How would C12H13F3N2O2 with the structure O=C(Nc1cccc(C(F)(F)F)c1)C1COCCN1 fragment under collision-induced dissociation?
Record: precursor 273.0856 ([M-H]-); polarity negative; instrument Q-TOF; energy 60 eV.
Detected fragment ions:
100.0193|11 "C7H2N-" / 120.0256|35 "C7H3FN-" / 133.0271|2 / 139.0238|5 "C7H3F2N-" / 140.0311|7 "C7H4F2N-" / 160.0387|100 "C7H5F3N-"
Ion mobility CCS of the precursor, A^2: 157.9
